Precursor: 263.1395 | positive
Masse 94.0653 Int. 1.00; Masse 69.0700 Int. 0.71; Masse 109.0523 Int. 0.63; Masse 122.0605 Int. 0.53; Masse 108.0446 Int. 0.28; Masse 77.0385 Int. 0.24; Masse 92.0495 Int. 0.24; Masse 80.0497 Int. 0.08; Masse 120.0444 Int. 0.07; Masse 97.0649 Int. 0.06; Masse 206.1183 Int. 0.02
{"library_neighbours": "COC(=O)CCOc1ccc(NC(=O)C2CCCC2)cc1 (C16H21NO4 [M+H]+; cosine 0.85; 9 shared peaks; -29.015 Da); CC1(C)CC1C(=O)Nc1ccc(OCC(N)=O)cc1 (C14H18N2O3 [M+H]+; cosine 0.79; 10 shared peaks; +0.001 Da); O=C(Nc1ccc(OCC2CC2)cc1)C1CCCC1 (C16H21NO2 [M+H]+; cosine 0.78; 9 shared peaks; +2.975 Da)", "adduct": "[M+H]+", "candidate_formulas": "C14H18N2O3 (+1.8 ppm), C12H20F2N2S (+2.7 ppm), C12H15FN6 (-7.6 ppm); 13 CHNOPSFCl formulas within 10 ppm", "formula": "C14H18N2O3", "smiles": "C1CCC(C(=O)Nc2ccc(OCC(N)=O)cc2)C1", "instrument": "Bruker timsTOF Pro 2", "collision_energy": "40 eV", "ccs": "166.0"}
